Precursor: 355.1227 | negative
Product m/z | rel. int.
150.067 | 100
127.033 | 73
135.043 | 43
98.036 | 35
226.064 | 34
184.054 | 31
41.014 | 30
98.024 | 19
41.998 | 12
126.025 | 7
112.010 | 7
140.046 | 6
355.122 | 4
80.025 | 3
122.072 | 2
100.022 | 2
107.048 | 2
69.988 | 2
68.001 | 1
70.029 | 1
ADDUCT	[M-H]-
NEUTRAL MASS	356.1307
FORMULA	C18H20N4O2S
FRAGMENTS	226.064 C9H12N3O2S-; 184.054 C7H10N3OS-; 127.033 C5H7N2S-; 98.024 C4H4NO2-; 41.998 CNO-
DIAGNOSTIC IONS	41.998 = cyanate
SMILES	CC(=O)NC(Cc1c[nH]c2ccccc12)C(=O)Nc1nc(C)c(C)s1
INSTRUMENT	Orbitrap ID-X, MSn scans merged into one pseudo-MS2
COLLISION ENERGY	merged NCE 20/30/40/60
